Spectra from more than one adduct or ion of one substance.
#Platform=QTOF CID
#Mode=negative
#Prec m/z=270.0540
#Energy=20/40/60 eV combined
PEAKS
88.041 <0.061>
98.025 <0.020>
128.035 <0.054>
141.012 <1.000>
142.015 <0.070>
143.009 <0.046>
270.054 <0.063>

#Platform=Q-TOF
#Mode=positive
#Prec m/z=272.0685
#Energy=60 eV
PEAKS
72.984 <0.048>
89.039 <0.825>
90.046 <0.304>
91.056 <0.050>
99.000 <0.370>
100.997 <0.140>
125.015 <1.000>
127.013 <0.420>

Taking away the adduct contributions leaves 271.0613 from 270.0540 as [M-H]-, 271.0612 from 272.0685 as [M+H]+.
Give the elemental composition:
C12H14ClNO4
Fragmentation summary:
from the [M-H]- precursor, 141.012 C7H6ClO-; 128.035 C5H6NO3-; 88.041 C3H6NO2-
SMILES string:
c1ccc(Cl)c(C)c1OCC(=O)NC(C)C(=O)O
